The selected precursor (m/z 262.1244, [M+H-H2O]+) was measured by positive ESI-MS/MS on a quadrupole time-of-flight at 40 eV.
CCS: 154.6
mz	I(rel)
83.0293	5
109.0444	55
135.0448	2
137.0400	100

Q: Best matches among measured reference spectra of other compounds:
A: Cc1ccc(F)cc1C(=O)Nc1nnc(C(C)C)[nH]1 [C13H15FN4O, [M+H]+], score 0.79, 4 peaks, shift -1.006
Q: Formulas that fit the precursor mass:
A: C12H19F2NO4 (-1.9 ppm), C15H18FNO3 (+2.2 ppm), C10H22ClN5S (-2.7 ppm), C11H17N7S (+3.8 ppm), C10H21N3O4S (+8.6 ppm); 18 CHNOPSFCl formulas within 10 ppm
Q: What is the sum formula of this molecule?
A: C15H18FNO3
Q: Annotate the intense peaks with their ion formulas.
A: 137.0400 C8H6FO+; 109.0444 C7H6F+
Q: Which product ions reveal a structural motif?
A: 109.0444 = fluorobenzyl
Q: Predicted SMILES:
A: Cc1cc(F)ccc1C(=O)N1CCCC(C)C1C(=O)O
